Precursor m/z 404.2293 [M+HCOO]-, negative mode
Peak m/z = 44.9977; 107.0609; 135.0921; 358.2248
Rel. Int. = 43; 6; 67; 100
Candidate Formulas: C19H37NOS2 (-1.6 ppm), C19H29N5O2 (-2.9 ppm), C19H34FNO2S (+4.6 ppm); 10 CHNOPSFCl formulas within 5 ppm
Formula: C19H29N5O2
Precursor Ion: C20H30N5O4-
Groups: amide, urea, piperidine, pyrrolidine, pyrazole
Smiles: N1(C(=O)N2CCCC2)CCCC(NC(=O)Cc2n[nH]c3c2CCCC3)C1
Instrument: Orbitrap ID-X
Collision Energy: merged NCE 15/20/60
